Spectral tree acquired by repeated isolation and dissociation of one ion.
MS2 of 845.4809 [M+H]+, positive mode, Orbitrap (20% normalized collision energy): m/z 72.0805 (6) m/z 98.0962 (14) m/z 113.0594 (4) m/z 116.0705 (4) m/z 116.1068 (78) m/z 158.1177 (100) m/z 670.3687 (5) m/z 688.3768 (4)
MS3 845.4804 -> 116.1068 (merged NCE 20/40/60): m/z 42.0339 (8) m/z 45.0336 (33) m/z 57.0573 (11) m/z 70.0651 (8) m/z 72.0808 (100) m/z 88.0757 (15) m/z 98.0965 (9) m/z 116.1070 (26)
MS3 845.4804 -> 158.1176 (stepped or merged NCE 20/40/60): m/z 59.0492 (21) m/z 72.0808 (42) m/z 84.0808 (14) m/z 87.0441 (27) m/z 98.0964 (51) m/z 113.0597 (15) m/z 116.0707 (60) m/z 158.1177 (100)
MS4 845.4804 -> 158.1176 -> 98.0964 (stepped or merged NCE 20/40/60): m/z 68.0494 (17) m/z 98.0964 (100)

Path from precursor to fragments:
C43H66FN6O10+ -(C37H52FN5O9)-> C6H14NO+
C43H66FN6O10+ -(C35H50FN5O8)-> C8H16NO2+ -(C2H4O2)-> C6H12N+
Formula	C43H65FN6O10
Smiles	c1c(N)cccc1-c1cn(CCCCN2C(=O)OC3(C)C(CC)OC(=O)C(C)(F)C(=O)C(C)C(OC4OC(C)CC(N(C)C)C4O)C(C)(OC)CC(C)C(=O)C(C)C23)nn1
Name	Solithromycin
